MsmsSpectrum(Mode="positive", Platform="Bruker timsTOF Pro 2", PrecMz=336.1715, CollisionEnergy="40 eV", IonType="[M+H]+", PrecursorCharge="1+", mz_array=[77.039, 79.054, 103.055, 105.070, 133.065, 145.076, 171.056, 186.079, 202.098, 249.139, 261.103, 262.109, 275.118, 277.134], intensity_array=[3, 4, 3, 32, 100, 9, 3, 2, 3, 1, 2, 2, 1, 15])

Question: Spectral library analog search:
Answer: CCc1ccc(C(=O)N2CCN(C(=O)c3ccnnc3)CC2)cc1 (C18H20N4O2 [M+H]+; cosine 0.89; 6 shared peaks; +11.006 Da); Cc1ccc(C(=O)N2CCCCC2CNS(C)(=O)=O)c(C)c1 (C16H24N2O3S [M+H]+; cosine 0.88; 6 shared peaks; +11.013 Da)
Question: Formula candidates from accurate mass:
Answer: C13H26F4NO2P (+1.5 ppm), C20H21N3O2 (+2.5 ppm), C15H27FNO4P (-5.8 ppm), C16H27ClFNO3 (-6.3 ppm), C9H23F2N5O6 (+7.7 ppm); 37 CHNOPSFCl formulas within 10 ppm
Question: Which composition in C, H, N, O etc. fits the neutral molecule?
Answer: C20H21N3O2
Question: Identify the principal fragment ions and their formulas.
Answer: 277.134 C18H17N2O+; 202.098 C11H12N3O+; 145.076 C9H9N2+; 133.065 C9H9O+; 105.070 C8H9+; 77.039 C6H5+
Question: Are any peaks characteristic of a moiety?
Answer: 77.039 = phenyl
Question: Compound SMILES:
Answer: CNC(=O)Cn1ccc2ccc(NC(=O)c3ccc(C)cc3C)cc21
